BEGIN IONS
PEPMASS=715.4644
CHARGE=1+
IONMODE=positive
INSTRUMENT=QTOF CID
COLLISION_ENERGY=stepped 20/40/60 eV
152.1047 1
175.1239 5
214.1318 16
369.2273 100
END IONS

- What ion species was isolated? [2M+Na]+
- Formula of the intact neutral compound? C19H30N4O2
- Identify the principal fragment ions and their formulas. 369.2273 C19H30N4NaO2+; 214.1318 C11H17N3Na+; 175.1239 C11H15N2+
- Structure, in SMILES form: COCC1(CNC(=O)NCc2ccc(C)nc2N2CCCC2)CCC1
